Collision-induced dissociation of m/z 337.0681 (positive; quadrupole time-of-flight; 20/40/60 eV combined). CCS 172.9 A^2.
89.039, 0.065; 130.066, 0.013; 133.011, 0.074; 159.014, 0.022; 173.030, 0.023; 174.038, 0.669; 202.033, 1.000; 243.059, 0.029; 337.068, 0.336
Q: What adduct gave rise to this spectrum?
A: [M+H]+
Q: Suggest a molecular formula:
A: C15H16N2O3S2
Q: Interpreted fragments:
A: 202.033 C11H8NOS+, 174.038 C10H8NS+, 89.039 C7H5+
Q: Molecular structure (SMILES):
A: Cc1nc(-c2cccc(C(=O)NC3CCS(=O)(=O)C3)c2)cs1
